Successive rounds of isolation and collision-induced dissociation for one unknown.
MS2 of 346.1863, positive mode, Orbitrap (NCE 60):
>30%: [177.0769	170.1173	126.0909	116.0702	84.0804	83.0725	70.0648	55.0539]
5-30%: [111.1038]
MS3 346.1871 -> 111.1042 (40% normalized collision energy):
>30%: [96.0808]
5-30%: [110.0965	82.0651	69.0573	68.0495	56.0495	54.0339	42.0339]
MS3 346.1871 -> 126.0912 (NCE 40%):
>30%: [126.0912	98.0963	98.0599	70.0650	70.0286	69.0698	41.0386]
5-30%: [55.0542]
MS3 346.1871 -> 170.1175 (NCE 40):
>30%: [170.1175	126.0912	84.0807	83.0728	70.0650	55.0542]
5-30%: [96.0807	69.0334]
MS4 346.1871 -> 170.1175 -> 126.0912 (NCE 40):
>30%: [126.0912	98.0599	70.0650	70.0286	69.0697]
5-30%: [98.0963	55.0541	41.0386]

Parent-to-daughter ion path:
C17H24N5O3+ -(C10H11N4O3)-> C7H13N+
C17H24N5O3+ -(C10H12N4O2)-> C7H12NO+
C17H24N5O3+ -(C8H8N4O)-> C9H16NO2+ -(C2H4O)-> C7H12NO+
1. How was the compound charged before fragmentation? [M+H]+
2. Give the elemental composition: C17H23N5O3
3. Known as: 4-(4-{[5-(1-methyl-1H-pyrazol-4-yl)pyrimidin-2-yl]oxy}piperidin-1-yl)oxolan-3-ol
4. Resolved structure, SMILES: C1CC(Oc2ncc(-c3cnn(C)c3)cn2)CCN1C1COCC1O
